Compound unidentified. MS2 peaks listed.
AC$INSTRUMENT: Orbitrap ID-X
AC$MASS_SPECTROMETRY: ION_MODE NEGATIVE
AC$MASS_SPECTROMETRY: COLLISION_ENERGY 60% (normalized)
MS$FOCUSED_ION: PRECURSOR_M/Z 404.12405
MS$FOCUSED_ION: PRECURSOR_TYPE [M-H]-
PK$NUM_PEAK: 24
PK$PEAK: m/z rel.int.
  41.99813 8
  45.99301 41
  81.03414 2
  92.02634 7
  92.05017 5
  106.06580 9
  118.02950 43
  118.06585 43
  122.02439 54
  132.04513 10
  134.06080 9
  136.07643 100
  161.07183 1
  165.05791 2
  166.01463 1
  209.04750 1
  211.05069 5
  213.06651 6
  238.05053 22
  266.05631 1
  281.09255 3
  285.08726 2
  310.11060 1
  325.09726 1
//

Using [M-H]-, the arithmetic 404.12405 + 1.0073 gives 405.1313 Da for M.
The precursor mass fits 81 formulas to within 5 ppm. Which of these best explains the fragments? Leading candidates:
C16H20N7O4P -0.3 ppm, 99%
C17H20ClN7O3 -0.7 ppm, 100%
C15H16FN9O4 +1.0 ppm, 99%
C20H21F2N3O2S -2.3 ppm, 99%
C22H19N3O5 -2.8 ppm, 100%
Coverage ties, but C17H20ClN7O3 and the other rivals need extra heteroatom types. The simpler C22H19N3O5 is right (-2.8 ppm; RDBE 15).
So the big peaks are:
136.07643 C8H10NO-, loss of C14H8N2O4
122.02439 C6H4NO2-, loss of C16H14N2O3
118.06585 C8H8N-, loss of C14H10N2O5
118.02950 C7H4NO-, loss of C15H14N2O4
45.99301 NO2-, loss of C22H18N2O3
Final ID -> O=C(Nc1ccccc1C(=O)Nc1ccc(CCO)cc1)c1ccc([N+](=O)[O-])cc1 | C22H19N3O5
